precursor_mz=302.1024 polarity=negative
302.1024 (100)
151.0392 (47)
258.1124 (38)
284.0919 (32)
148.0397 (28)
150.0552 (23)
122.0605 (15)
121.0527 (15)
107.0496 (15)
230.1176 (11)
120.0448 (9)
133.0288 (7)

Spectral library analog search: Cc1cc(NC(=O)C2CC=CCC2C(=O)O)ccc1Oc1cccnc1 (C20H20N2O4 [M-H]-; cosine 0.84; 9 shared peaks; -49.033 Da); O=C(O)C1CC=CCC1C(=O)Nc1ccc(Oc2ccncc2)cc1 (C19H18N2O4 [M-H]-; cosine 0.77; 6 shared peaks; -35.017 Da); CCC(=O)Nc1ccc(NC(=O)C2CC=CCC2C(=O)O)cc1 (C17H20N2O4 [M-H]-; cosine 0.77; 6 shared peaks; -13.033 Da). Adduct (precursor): [M-H]-. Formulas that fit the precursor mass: C9H20ClF2N5S (+0.2 ppm), C8H21N3O7S (-1.1 ppm), C14H19F2NO2S (-2.6 ppm), C16H17NO5 (-3.3 ppm); 18 CHNOPSFCl formulas within 5 ppm. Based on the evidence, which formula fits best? C16H17NO5. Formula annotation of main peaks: 284.0919 C16H14NO4-, 258.1124 C15H16NO3-, 151.0392 C8H7O3-, 150.0552 C8H8NO2-, 148.0397 C8H6NO2-, 122.0605 C7H8NO-, 121.0527 C7H7NO-, 107.0496 C7H7O-. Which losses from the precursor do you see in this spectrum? H2O (water) to 284.0919, CO2 (carbon dioxide) to 258.1124. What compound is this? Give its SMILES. Cc1cc2c(cc1NC(=O)C1CC=CCC1C(=O)O)OCO2. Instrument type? Orbitrap ID-X. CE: stepped or merged NCE 20/30/60.
